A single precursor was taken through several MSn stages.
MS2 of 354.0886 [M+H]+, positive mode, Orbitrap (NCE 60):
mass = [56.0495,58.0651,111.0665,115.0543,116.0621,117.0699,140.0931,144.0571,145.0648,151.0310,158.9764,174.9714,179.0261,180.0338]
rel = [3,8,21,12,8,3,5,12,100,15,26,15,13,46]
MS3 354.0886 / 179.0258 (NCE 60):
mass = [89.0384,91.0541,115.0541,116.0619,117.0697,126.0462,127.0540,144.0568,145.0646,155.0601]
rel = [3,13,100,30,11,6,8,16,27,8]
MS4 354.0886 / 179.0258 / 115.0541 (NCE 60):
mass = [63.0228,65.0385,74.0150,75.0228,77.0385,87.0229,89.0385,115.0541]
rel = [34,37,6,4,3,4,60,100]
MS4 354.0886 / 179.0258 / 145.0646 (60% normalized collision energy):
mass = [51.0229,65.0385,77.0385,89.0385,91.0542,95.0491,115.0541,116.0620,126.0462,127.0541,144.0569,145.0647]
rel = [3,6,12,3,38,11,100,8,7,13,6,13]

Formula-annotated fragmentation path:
C15H18Cl2N5O+, minus C5H10ClN5 gives C10H8ClO+
{"formula": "C15H17Cl2N5O", "smiles": "Clc1ccc2c(c1Cl)OCCCC2NCc1nnnn1C1CC1"}
